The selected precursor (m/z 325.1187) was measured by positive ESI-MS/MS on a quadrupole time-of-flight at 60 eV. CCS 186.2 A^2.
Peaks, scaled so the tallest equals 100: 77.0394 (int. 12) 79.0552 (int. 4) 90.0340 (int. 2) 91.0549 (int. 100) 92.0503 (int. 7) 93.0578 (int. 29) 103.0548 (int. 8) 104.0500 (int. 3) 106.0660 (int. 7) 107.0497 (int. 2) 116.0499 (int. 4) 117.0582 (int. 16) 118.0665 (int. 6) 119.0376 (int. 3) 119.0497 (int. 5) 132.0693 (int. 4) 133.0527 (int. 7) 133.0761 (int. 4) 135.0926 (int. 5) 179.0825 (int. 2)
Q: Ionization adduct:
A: [M+H]+
Q: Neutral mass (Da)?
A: 324.1110
Q: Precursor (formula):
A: C18H17N2O4+
Q: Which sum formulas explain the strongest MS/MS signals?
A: 133.0527 C8H7NO+, 117.0582 C8H7N+, 106.0660 C7H8N+, 103.0548 C8H7+, 93.0578 C6H7N+, 92.0503 C6H6N+, 91.0549 C7H7+, 77.0394 C6H5+
Q: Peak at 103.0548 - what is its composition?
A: C8H7+
Q: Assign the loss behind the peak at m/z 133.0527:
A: C10H10NO3
Q: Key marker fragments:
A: 91.0549 = benzyl/tropylium; 77.0394 = phenyl
Q: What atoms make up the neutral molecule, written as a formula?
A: C18H16N2O4
Q: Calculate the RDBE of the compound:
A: 12
Q: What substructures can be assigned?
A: amide, carbamate, benzene ring
Q: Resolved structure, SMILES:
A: O=C(Nc1cccc(N2CCOC2=O)c1)C1Cc2ccccc2O1
Q: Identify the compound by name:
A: N-[3-(2-oxo-1,3-oxazolidin-3-yl)phenyl]-2,3-dihydro-1-benzofuran-2-carboxamide
